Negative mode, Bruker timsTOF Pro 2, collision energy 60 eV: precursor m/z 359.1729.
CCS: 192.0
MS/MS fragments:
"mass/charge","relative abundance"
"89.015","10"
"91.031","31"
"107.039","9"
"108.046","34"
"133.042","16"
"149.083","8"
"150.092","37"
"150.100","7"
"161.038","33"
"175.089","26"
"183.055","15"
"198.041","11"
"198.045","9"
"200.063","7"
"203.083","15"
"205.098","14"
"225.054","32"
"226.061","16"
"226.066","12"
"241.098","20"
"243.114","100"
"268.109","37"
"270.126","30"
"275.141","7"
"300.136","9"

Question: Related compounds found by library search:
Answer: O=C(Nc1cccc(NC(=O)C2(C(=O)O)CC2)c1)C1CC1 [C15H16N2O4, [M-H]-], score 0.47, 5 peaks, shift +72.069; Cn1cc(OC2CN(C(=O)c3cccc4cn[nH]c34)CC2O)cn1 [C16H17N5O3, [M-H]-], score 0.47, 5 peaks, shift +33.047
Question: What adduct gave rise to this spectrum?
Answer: [M-H]-
Question: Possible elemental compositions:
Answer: C18H24N4O4 (+1.2 ppm), C13H25ClN8O2 (+3.5 ppm), C18H25ClN6 (-7.6 ppm), C14H28N6OS2 (+9.9 ppm); 58 CHNOPSFCl formulas within 10 ppm
Question: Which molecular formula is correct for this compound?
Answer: C18H24N4O4
Question: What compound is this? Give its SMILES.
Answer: COC1CC(c2nnc(C)o2)N(C(=O)c2cc(O)nc(CC(C)C)c2)C1
